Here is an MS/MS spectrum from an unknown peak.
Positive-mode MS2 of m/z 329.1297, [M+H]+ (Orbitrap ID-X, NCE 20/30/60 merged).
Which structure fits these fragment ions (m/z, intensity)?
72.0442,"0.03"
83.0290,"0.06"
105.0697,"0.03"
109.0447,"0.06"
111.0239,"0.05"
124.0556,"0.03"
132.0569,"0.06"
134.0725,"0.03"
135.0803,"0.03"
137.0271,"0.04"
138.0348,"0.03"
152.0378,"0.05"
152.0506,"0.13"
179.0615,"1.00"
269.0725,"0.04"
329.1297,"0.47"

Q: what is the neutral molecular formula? C18H17FN2O3
Can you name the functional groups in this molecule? methoxy; benzene ring; morpholine; aryl fluoride
What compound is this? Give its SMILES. COc1ccc(C2CN(c3nc4ccc(F)cc4o3)CCO2)cc1
